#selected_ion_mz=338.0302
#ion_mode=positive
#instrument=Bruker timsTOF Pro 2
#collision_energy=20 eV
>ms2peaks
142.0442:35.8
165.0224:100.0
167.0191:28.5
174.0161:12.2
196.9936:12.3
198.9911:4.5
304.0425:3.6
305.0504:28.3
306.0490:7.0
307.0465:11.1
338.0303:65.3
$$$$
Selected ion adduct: [M+H]+
What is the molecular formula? C13H12ClN5S2
Any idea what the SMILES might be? Clc1ccc2[nH]c(CSc3nnc(NC4CC4)s3)nc2c1
Which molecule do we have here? 5-{[(5-chloro-1H-1,3-benzodiazol-2-yl)methyl]sulfanyl}-N-cyclopropyl-1,3,4-thiadiazol-2-amine
